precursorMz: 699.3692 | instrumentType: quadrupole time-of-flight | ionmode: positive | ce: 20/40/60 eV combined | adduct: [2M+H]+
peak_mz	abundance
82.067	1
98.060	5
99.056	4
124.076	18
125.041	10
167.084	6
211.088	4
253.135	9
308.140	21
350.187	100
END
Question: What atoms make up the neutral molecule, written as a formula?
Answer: C18H24FN3O3
Question: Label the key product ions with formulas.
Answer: 350.187 C18H25FN3O3+, 211.088 C10H12FN2O2+, 124.076 C7H10NO+, 99.056 C4H7N2O+, 98.060 C5H8NO+
Question: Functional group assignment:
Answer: urea, benzene ring, aryl fluoride
Question: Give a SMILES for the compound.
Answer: Cc1noc(C)c1C(C)NC(=O)NCc1ccc(OC(C)C)c(F)c1
